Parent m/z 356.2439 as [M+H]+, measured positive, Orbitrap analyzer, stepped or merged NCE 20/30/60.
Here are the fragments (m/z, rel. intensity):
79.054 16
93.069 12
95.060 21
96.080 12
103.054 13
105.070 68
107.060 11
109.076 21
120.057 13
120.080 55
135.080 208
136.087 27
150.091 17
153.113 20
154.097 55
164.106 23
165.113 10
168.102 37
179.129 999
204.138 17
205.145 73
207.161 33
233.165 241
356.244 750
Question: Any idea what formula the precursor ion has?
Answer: C20H30N5O+
Question: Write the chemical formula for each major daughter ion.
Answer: 207.161 C11H19N4+, 205.145 C11H17N4+, 179.129 C9H15N4+, 135.080 C9H11O+, 120.080 C8H10N+, 105.070 C8H9+
Question: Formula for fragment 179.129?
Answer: C9H15N4+
Question: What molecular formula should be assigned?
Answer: C20H29N5O
Question: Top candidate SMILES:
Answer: COc1ccc(CCN2CCN(c3nc(C)cc(N(C)C)n3)CC2)cc1
Question: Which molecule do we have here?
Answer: 2-{4-[2-(4-methoxyphenyl)ethyl]piperazin-1-yl}-N,N,6-trimethylpyrimidin-4-amine
